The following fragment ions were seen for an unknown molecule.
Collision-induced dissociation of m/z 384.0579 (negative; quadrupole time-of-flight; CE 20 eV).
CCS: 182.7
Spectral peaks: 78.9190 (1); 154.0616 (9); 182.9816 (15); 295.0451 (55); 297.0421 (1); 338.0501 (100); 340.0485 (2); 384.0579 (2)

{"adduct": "[M+HCOO]-", "formula": "C14H18BrN3O2", "name": "3-[2-(4-bromo-2-methylphenyl)acetamido]pyrrolidine-1-carboxamide", "smiles": "Cc1cc(Br)ccc1CC(=O)NC1CCN(C(N)=O)C1"}
